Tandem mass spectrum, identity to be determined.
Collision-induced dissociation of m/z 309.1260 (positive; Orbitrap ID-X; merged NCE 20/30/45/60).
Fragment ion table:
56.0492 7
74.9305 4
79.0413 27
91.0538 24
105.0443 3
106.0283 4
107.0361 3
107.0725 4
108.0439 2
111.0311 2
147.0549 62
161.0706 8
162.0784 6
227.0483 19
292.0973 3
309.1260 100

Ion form [M+H]+; neutral M computed as 309.1260 - 1.0073 = 308.1187.
Of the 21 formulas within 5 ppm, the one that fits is C15H20N2O3S (-2.4 ppm, RDBE 7).
MS2 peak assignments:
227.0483 C9H11N2O3S+, loss of C6H10
162.0784 C9H10N2O+, loss of C6H11O2S
161.0706 C9H9N2O+, loss of C6H12O2S
147.0549 C8H7N2O+, loss of C7H14O2S
107.0361 C6H5NO+, loss of C9H16NO2S
106.0283 C6H4NO+, loss of C9H17NO2S
105.0443 C6H5N2+, loss of C9H16O3S
79.0413 C5H5N+, loss of C10H16NO3S
56.0492 C3H6N+, loss of C12H15NO3S
Fragment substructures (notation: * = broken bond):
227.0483 *S(=O)(=O)C1CN(C(=O)c2cccnc2)C1
162.0784 *C1CN(C(=O)c2cccnc2)C1
161.0706 *C1CN(C(=O)c2cccnc2)C1
147.0549 *CN(C*)C(=O)c1cccnc1
The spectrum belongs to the C15H20N2O3S compound O=C(c1cccnc1)N1CC(S(=O)(=O)C2CCCCC2)C1.
